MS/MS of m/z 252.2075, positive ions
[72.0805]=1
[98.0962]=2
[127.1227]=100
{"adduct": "[M+H]+", "formula": "C14H25N3O", "groups": "tertiary amine, urea, piperazine", "smiles": "O=C(NC1CCCCC1)N1CCN(C2CC2)CC1", "instrument": "Orbitrap ID-X", "collision_energy": "20% (normalized)"}
